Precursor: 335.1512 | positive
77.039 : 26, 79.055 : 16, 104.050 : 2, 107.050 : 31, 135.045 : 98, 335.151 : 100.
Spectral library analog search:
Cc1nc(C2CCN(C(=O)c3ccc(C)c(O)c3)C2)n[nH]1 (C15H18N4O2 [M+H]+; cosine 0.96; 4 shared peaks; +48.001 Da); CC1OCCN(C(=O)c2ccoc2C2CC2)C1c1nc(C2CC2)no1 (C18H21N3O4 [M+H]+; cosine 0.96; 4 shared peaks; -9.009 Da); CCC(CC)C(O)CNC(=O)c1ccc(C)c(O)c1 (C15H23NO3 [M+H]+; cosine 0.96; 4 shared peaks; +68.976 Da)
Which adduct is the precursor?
[M+H]+
Candidate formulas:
C14H21F3N4S (+0.1 ppm), C8H21ClF2N8O2 (-1.4 ppm), C19H18N4O2 (+2.8 ppm), C11H19F5N4O2 (+3.3 ppm), C16H22ClF3N2 (+4.7 ppm); 55 CHNOPSFCl formulas within 10 ppm
Which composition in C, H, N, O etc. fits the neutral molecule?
C19H18N4O2
Which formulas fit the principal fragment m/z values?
135.045 C8H7O2+, 107.050 C7H7O+, 79.055 C6H7+, 77.039 C6H5+
Output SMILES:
Cc1ccc(C(=O)N2CCn3c(nnc3-c3ccccc3)C2)cc1O
Which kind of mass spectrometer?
Bruker timsTOF Pro 2
CE:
20/40/60 eV combined
Collision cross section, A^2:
185.8
